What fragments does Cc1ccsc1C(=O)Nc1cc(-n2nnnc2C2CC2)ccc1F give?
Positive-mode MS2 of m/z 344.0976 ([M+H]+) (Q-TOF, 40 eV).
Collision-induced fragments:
{"peak_list": [[97.011,0.08,"C5H5S+"],[125.006,1.00,"C6H5OS+"],[127.002,0.05],[190.078,0.04],[219.015,0.03],[301.080,0.07]]}
Ion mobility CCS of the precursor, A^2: 181.4
